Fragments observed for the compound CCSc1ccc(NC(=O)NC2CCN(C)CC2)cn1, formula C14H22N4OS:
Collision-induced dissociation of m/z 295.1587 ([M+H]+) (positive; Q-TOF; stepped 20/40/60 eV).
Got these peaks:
70.0658 ... 58 (C4H8N+) | 98.0969 ... 569 (C6H12N+) | 115.1234 ... 423 (C6H15N2+) | 119.0243 ... 122 (C6H3N2O+) | 141.1025 ... 39 (C7H13N2O+) | 153.0121 ... 246 (C6H5N2OS+) | 181.0434 ... 999 (C8H9N2OS+) | 295.1596 ... 174 (C14H23N4OS+)
